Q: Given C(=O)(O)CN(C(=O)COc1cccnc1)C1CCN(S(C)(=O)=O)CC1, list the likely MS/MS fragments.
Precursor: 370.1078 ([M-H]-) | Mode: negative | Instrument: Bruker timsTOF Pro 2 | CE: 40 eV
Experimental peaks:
<pre>
> 78.988   2
> 94.030   100 C5H4NO-
> 107.062   2 C6H7N2-
> 120.045   5 C7H6NO-
> 134.025   5 C7H4NO2-
> 136.041   12 C7H6NO2-
</pre>
